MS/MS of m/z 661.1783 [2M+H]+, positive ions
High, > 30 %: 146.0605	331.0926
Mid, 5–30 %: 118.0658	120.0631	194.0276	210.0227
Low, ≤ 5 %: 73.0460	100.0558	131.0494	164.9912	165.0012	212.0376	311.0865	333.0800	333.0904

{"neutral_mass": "330.0850", "formula": "C14H16F2N2O3S", "fragments": "212.0376 C9H10NO3S+, 146.0605 C9H8NO+, 120.0631 C5H8F2N+", "smiles": "O=C1NCCc2ccc(S(=O)(=O)N(CC(F)F)C3CC3)cc21", "instrument": "Bruker timsTOF Pro 2", "collision_energy": "60 eV", "ccs": "235.8"}
